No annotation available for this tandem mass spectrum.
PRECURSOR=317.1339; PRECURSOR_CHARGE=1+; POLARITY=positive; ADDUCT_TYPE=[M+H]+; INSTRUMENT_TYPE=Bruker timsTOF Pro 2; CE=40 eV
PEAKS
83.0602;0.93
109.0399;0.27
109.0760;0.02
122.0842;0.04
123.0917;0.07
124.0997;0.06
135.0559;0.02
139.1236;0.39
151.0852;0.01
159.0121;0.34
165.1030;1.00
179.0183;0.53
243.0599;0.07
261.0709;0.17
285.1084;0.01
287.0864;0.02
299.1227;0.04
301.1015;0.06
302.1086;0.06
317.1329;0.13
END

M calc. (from [M+H]+): 317.1339 - 1.0073 = 316.1266 Da
Of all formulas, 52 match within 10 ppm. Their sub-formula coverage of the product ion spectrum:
C14H19ClF2N4 0.0 ppm, 97%
C13H20N2O7 -1.4 ppm, 90%
C12H15F3N6O +2.2 ppm, 100%
C14H21FN2O3S +2.9 ppm, 100%
Rather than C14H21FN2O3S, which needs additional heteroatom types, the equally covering C12H15F3N6O is selected (+2.2 ppm, RDBE 7).
MS2 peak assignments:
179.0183 C4H2F3N4O+, loss of C8H14N2
165.1030 C9H13N2O+, loss of C3H3F3N4
159.0121 C4HF2N4O+, loss of C8H15FN2
139.1236 C8H15N2+, loss of C4HF3N4O
83.0602 C4H7N2+, loss of C8H9F3N4O
Fragment-to-structure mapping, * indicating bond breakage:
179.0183 *C(=O)Nc1nnc(C(F)(F)F)[nH]1
165.1030 *C(=O)c1cc(C(C)(C)C)nn1C
139.1236 *c1cc(C(C)(C)C)nn1C
83.0602 *c1cc(*)n(C)n1
Top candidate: 3-tert-butyl-1-methyl-N-[5-(trifluoromethyl)-4H-1,2,4-triazol-3-yl]-1H-pyrazole-5-carboxamide, C12H15F3N6O, SMILES FC(F)(F)c1nnc(NC(=O)c2cc(C(C)(C)C)nn2C)[nH]1
